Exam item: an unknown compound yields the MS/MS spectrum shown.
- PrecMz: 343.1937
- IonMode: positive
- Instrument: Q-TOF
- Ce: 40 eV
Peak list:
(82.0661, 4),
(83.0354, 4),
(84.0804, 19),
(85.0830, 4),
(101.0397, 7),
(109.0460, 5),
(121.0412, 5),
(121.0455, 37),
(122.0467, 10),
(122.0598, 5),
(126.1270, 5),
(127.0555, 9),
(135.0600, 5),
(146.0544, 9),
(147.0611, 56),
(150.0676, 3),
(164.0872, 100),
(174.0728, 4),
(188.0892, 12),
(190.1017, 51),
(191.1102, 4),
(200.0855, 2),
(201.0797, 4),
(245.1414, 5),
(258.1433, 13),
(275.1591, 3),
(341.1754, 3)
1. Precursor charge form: [M+H]+
2. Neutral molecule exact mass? 342.1856
3. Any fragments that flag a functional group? 109.0460 = fluorobenzyl
4. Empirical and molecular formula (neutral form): C19H23FN4O
5. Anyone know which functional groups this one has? amide; tertiary amine; benzene ring; pyrrolidine; pyrazole; aryl fluoride
6. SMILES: O=C(NC1CC1)C(c1ccc(F)cc1)N1CCCC1Cn1cccn1
